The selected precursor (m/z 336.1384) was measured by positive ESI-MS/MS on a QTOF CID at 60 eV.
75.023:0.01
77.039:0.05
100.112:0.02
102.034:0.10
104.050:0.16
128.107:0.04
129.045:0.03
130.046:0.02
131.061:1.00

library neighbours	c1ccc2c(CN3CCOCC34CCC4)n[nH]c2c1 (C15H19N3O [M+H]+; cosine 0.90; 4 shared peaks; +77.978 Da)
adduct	[M+H]+
neutral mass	335.1304
candidate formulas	C16H18F5NO (+0.8 ppm), C16H21N3O3S (+2.3 ppm), C9H15F6N7 (+5.4 ppm), C9H24ClFN5O3P (+6.5 ppm); 60 CHNOPSFCl formulas within 10 ppm
formula	C16H21N3O3S
fragments	131.061 C8H7N2+; 129.045 C8H5N2+; 128.107 C7H14NO+; 104.050 C7H6N+; 102.034 C7H4N+; 77.039 C6H5+
rdbe	8
smiles	CC1CCN(C(=O)CN(c2cccc(C#N)c2)S(C)(=O)=O)CC1
